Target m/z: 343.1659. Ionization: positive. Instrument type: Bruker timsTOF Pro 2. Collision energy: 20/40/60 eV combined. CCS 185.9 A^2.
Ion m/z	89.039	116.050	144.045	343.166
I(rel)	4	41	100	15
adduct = [M+H]+
neutral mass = 342.1580
formula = C19H22N2O4
fragments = 144.045 C9H6NO+; 116.050 C8H6N+; 89.039 C7H5+
smiles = O=C(c1ccc2[nH]ccc2c1)N1CCC(C2OCCC2C(=O)O)CC1
